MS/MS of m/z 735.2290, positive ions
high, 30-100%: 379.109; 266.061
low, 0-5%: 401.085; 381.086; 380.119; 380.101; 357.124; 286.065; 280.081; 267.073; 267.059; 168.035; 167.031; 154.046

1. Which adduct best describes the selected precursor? [2M+Na]+
2. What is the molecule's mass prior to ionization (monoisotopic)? 356.1184
3. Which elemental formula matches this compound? C16H18F2N2O5
4. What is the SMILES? c1(F)cccc(F)c1C(CC(=O)N1CCOCC1C(=O)O)NC(C)=O
5. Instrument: Bruker timsTOF Pro 2
6. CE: 20/40/60 eV combined
7. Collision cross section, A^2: 257.9
